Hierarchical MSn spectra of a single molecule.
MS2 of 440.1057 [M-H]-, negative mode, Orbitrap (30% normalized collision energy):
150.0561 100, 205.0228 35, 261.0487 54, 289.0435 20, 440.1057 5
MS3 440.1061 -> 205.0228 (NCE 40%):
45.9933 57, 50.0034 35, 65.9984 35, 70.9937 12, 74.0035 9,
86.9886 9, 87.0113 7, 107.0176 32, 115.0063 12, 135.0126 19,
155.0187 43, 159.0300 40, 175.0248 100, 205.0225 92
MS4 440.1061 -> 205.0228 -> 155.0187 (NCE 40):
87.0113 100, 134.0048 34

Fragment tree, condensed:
C19H17F3N3O6- -(C12H13NO4)-> C7H4F3N2O2- -(FHNO)-> C7H3F2NO-
FORMULA	C19H18F3N3O6
CLASS	Benzenoids > Benzene and substituted derivatives > Anilides
SMILES	CC(=O)Nc1ccc(OCC(C)(O)C(=O)Nc2ccc([N+](=O)[O-])c(C(F)(F)F)c2)cc1
NAME	Andarine
